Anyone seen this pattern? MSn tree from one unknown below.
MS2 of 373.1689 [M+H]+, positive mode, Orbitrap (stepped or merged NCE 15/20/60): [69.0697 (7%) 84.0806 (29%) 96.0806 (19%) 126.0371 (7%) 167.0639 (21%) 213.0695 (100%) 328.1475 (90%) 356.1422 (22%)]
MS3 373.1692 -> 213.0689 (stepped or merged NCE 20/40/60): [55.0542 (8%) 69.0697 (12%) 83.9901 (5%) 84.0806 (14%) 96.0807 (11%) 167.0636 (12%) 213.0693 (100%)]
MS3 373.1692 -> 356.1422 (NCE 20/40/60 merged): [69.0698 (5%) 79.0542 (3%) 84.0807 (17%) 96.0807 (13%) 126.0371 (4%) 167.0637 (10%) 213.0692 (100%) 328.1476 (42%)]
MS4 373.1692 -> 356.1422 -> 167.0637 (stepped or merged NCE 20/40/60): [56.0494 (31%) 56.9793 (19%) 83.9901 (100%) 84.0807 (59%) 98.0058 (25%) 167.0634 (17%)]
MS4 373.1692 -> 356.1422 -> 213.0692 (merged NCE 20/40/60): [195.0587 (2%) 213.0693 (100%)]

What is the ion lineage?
C19H25N4O2S+ -(H3N)-> C19H22N3O2S+ -(C11H11NO2)-> C8H11N2S+
Q: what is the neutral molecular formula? C19H24N4O2S
Putative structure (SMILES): CC(c1ccccc1)C(NC(=O)c1csc(N2CCCCC2)n1)C(N)=O
